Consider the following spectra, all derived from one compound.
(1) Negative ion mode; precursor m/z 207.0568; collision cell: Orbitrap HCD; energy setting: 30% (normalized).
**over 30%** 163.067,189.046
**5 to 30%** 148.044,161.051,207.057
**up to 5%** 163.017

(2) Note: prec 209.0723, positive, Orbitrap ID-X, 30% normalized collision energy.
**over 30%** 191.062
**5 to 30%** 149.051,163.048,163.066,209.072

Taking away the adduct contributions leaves 208.0641 from 207.0568 as [M-H]-; 208.0650 from 209.0723 as [M+H]+.
{"formula": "C10H9FN2O2", "fragments": "from the [M-H]- precursor, 189.046 C10H6FN2O-, 163.067 C9H8FN2-, 161.051 C9H6FN2-, 148.044 C8H5FN2-", "smiles": "O=C(O)CCc1nc2c(F)cccc2[nH]1"}
